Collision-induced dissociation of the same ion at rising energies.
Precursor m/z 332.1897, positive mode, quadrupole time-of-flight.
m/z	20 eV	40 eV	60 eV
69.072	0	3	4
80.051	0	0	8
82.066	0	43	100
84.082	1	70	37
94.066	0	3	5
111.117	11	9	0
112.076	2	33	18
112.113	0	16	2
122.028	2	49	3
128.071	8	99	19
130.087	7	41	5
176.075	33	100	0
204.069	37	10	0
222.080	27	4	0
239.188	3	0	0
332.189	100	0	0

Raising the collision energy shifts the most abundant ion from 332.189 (C16H30NO4S+) to 82.066 (C5H8N+).
Q: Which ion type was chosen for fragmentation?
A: [M+H]+
Q: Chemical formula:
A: C16H29NO4S
Q: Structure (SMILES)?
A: CCC1CCCCC1OC(=O)C1CCN(S(=O)(=O)CC)CC1
